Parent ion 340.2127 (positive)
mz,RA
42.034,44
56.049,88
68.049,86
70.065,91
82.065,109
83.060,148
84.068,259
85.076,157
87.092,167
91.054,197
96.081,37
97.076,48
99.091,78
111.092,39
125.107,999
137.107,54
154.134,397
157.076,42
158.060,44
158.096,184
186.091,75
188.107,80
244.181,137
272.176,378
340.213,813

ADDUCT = [M+H]+
FORMULA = C19H25N5O
SMILES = O=C(C(c1ccccc1)n1cccn1)N1CCC(N2CCNCC2)C1
INSTRUMENT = Orbitrap ID-X
COLLISION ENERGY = stepped or merged NCE 20/30/60
